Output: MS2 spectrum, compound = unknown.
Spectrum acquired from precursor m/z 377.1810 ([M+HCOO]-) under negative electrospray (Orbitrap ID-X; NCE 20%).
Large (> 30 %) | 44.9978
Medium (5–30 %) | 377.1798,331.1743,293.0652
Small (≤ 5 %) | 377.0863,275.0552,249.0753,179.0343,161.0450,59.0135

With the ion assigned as [M+HCOO]-, the free molecule has mass 377.1810 - 44.9982 = 332.1828.
5 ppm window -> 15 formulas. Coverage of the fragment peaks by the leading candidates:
C10H21FN10O2 -1.5 ppm, 93%
C16H28O7 -2.1 ppm, 92%
C11H25N8O2P -3.0 ppm, 93%
C13H28N6S2 +3.3 ppm, 93%
C12H25ClN8O -3.6 ppm, 93%
Coverage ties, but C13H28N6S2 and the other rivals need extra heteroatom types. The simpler C16H28O7 is right (-2.1 ppm; RDBE 3).
Sub-formulas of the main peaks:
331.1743 C16H27O7-, loss of formic acid from the adduct (CH2O2)
44.9978 CHO2-, loss of C16H28O7
The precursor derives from (1R,4S,6R)-1,3,3-Trimethyl-2-oxabicyclo[2.2.2]oct-6-yl beta-D-glucopyranoside (C16H28O7), SMILES CC1(C)OC2(C)CCC1CC2OC1OC(CO)C(O)C(O)C1O.
Which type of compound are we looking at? Organooxygen compounds
